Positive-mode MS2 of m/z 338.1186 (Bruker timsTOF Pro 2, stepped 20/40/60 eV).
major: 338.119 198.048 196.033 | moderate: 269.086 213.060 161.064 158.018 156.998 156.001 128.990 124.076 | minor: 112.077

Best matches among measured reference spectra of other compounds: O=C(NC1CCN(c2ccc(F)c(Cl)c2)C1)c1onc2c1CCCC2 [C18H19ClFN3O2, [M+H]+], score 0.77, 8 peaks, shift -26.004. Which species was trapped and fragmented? [M+H]+. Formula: C15H17ClFN5O. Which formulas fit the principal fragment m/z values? 198.048 C10H10ClFN+; 196.033 C10H8ClFN+; 161.064 C10H8FN+; 158.018 C7H6ClFN+; 156.001 C7H4ClFN+. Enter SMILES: CC(C(=O)NC1CCN(c2ccc(F)c(Cl)c2)C1)n1cncn1.
